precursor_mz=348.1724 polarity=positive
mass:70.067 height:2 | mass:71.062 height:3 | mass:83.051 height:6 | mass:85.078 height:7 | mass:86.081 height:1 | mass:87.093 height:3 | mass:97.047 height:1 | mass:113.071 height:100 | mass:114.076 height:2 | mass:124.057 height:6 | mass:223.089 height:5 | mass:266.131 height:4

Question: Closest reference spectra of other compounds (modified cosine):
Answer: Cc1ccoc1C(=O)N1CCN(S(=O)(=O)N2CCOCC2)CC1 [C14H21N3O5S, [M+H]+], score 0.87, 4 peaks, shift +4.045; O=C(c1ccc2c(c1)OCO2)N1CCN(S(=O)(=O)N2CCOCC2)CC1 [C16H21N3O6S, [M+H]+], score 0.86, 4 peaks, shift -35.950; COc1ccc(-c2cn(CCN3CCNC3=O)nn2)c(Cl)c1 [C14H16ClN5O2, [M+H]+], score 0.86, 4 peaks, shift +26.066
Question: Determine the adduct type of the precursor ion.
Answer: [M+H]+
Question: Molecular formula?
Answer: C18H22FN3O3
Question: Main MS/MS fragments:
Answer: 266.131 C13H17FN3O2+, 223.089 C11H12FN2O2+, 124.057 C7H7FN+, 113.071 C5H9N2O+, 85.078 C4H9N2+
Question: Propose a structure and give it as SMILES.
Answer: Cc1ccc(F)c(NC(=O)C(=O)N2CCN(C(=O)C3CCC3)CC2)c1
Question: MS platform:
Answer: Bruker timsTOF Pro 2
Question: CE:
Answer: 40 eV
Question: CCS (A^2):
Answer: 189.3
